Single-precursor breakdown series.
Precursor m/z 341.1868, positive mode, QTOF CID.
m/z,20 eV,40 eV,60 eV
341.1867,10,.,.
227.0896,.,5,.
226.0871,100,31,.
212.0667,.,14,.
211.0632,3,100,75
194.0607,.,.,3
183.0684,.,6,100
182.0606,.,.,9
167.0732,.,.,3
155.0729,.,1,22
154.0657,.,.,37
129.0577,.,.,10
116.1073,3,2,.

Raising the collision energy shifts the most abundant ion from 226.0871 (C14H12NO2+) to 183.0684 (C12H9NO+).
{"adduct": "[M+H]+", "fragments": "226.0871 C14H12NO2+; 211.0632 C13H9NO2+; 183.0684 C12H9NO+; 155.0729 C11H9N+; 154.0657 C11H8N+", "formula": "C20H24N2O3", "smiles": "COc1ccccc1Nc1ccccc1C(=O)N1CC(C)C(CO)C1"}
